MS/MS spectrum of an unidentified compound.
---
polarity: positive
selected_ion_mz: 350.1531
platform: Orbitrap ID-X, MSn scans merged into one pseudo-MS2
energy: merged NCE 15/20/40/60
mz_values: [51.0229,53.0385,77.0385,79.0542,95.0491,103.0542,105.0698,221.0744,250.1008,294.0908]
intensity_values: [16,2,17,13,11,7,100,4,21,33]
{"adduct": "[M+H]+", "precursor_ion": "C17H24N3O3S+", "fragments": "294.0908 C13H16N3O3S+; 250.1008 C12H16N3OS+; 221.0744 C11H13N2OS+; 105.0698 C8H9+; 103.0542 C8H7+; 79.0542 C6H7+; 77.0385 C6H5+", "neutral_losses": "C4H8 (butene) to 294.0908, C5H8O2 (a Boc group, as isobutene + CO2) to 250.1008", "formula": "C17H23N3O3S", "groups": "carbamate; thioether; benzene ring", "smiles": "Cc1ccccc1CSc1nnc(CCNC(=O)OC(C)(C)C)o1"}
